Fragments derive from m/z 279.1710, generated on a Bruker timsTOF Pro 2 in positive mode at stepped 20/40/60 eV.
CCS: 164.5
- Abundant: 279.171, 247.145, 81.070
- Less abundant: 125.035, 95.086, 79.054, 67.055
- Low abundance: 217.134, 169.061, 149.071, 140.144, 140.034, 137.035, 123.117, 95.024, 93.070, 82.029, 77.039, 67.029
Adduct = [M+H]+
Formula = C15H22N2O3
Smiles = COCc1nocc1C(=O)N1CCCC1C1CCCC1
Name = 4-(2-cyclopentylpyrrolidine-1-carbonyl)-3-(methoxymethyl)-1,2-oxazole
